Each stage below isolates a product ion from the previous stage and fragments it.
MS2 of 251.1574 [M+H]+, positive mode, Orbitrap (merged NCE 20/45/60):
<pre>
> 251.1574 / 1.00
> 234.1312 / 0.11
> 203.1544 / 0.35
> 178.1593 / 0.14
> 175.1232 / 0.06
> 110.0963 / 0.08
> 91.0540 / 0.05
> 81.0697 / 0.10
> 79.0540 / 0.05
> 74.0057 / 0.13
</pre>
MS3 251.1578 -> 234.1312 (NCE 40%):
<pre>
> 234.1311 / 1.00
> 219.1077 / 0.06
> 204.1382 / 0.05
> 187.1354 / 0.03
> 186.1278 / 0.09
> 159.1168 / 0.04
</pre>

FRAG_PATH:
C14H23N2S+ -(H3N)-> C14H20NS+
1. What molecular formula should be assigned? C14H22N2S
2. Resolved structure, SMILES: CSC1=NC2(CCCCC2)C2=C(CCCC2)N1
